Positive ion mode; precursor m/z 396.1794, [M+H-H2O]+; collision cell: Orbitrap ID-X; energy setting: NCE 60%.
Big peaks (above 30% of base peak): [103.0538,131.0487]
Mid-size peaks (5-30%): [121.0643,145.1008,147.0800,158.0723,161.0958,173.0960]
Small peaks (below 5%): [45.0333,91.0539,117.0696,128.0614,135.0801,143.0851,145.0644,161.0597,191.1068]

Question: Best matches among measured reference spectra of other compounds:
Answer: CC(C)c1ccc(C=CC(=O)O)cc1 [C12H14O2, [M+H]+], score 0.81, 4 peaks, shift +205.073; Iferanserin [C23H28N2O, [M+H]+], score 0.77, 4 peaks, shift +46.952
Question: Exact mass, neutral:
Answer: 413.1838
Question: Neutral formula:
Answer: C23H27NO6
Question: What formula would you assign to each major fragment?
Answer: 173.0960 C12H13O+; 161.0958 C11H13O+; 158.0723 C11H10O+; 147.0800 C10H11O+; 145.1008 C11H13+; 131.0487 C9H7O+; 121.0643 C8H9O+; 103.0538 C8H7+
Question: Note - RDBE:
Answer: 11
Question: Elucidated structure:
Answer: COc1ccccc1C1(C(=O)NCCC(O)c2ccc3c(c2)OCO3)CCOCC1
